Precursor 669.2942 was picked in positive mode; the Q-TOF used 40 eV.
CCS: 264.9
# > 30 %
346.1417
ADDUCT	[2M+Na]+
FORMULA	C20H21NO3
FRAGMENTS	346.1417 C20H21NNaO3+
